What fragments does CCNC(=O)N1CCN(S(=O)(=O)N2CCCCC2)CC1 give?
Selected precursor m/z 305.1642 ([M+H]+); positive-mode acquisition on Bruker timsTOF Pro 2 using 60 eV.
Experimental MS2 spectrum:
+++ 30-100%: m/z 85.077 [C4H9N2+] 86.097 [C5H12N+] 84.081 [C5H10N+] 83.061 [C4H7N2+]
++ 5-30%: m/z 149.038 84.068 [C4H8N2+]
+ 0-5%: m/z 69.072 80.050 [C5H6N+]
Collision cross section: 165.1
